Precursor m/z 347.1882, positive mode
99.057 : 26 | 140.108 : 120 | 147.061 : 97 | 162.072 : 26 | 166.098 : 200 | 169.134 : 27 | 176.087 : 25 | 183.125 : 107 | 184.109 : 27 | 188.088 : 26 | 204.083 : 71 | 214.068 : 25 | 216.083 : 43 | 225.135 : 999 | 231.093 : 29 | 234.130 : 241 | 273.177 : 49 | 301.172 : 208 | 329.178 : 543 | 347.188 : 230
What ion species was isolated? [M+H]+
Which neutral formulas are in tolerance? C18H23FN4O2 (+1.2 ppm), C17H30O5S (-1.4 ppm), C14H28F2O7 (+1.8 ppm), C14H29ClF2N2O3 (-7.4 ppm), C20H26O5 (+8.4 ppm); 44 CHNOPSFCl formulas within 10 ppm
Deduce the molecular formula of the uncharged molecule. C18H23FN4O2
Annotated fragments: 329.178 C18H22FN4O+, 225.135 C10H17N4O2+, 147.061 C10H8F+
What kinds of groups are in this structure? amide; alcohol; benzene ring; pyrrolidine; aryl fluoride
Q: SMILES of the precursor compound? CC(C)CCn1cc(C(=O)N2CC(O)CC2c2cccc(F)c2)nn1
Compound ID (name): 5-(3-fluorophenyl)-1-[1-(3-methylbutyl)-1H-1,2,3-triazole-4-carbonyl]pyrrolidin-3-ol
Which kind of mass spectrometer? Bruker timsTOF Pro 2
Collision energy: 20 eV
CCS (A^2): 180.7
